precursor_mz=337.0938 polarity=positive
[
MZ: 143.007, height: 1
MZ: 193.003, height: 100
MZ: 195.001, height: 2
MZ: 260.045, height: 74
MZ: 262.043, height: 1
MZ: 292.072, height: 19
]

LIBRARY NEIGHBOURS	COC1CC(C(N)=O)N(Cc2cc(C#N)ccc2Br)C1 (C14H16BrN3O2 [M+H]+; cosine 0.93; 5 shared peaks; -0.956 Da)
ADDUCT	[M+H]+
FORMULA	C14H16ClF3N2O2
FRAGMENTS	292.072 C13H14ClF3NO+, 260.045 C12H10ClF3N+, 193.003 C8H5ClF3+
NEUTRAL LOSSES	CH3NO (formamide (or NH3 + CO)) to 292.072
SMILES	COC1CC(C(N)=O)N(Cc2cc(Cl)cc(C(F)(F)F)c2)C1
INSTRUMENT	Bruker timsTOF Pro 2
COLLISION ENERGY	40 eV
CCS	173.1
